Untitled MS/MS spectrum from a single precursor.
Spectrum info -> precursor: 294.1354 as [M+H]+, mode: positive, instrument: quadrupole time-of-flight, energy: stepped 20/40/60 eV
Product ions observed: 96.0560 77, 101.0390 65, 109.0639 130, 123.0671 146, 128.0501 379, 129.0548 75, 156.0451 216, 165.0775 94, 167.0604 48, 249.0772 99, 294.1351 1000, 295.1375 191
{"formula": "C16H15N5O", "groups": "amide, aniline nitrogen, benzene ring, pyridine, pyrimidine", "name": "N-[4-(dimethylamino)pyrimidin-5-yl]quinoline-6-carboxamide", "smiles": "CN(C)c1ncncc1NC(=O)c1ccc2ncccc2c1"}
